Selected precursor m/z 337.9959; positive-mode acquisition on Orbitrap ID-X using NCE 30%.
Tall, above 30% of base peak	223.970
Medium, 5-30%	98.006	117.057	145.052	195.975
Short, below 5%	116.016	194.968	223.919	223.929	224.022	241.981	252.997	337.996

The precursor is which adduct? [M+H]+
What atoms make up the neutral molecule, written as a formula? C13H12BrN3OS
Write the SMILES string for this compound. O=C(NCc1nccs1)c1cc(Br)cnc1C1CC1
